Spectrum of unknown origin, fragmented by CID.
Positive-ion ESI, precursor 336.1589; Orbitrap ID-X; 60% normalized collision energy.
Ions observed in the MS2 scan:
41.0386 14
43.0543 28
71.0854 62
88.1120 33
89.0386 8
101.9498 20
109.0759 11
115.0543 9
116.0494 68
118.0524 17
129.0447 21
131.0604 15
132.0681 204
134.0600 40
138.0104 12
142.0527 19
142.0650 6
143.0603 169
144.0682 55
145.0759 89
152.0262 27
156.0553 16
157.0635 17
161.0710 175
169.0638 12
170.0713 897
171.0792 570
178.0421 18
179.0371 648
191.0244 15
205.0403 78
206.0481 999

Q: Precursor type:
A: [M+H]+
Q: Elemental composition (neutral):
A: C16H22ClN5O
Q: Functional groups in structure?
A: urea, pyridine, pyrazole, aryl chloride
Q: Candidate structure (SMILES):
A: Cc1ccc(CNC(=O)NCC(C)(C)C)c(-n2cc(Cl)cn2)n1
